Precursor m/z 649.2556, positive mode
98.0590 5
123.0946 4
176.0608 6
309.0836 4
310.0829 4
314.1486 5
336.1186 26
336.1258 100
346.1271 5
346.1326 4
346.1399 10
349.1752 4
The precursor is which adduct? [2M+Na]+
Formula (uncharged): C16H16FN5O
Can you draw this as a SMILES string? N#CC1(C(=O)NCc2nc(-c3ccc(F)cc3)n[nH]2)CCCC1
Title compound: 1-cyano-N-{[3-(4-fluorophenyl)-1H-1,2,4-triazol-5-yl]methyl}cyclopentane-1-carboxamide
Instrument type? Bruker timsTOF Pro 2
Energy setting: 20/40/60 eV combined
Collision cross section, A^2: 253.6
